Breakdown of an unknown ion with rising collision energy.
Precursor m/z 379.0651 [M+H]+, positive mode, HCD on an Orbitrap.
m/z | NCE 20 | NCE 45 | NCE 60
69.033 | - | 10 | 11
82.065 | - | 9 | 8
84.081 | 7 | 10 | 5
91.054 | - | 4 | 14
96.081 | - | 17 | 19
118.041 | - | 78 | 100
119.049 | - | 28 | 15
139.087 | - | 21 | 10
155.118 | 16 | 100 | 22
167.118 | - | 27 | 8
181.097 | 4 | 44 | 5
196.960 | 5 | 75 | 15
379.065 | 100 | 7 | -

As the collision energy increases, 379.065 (C17H20BrN2O3+) gives way to 118.041 (C8H6O+) as the dominant ion.
- Peak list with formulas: 196.960 C8H6BrO+; 181.097 C9H13N2O2+; 167.118 C9H15N2O+; 155.118 C8H15N2O+; 139.087 C7H11N2O+; 119.049 C8H7O+; 118.041 C8H6O+; 96.081 C6H10N+
- What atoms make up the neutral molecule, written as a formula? C17H19BrN2O3
- Structural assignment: Brc1ccc2c(c1)C(C(=O)N1CCC3(CC1)CNC(=O)C3)CO2
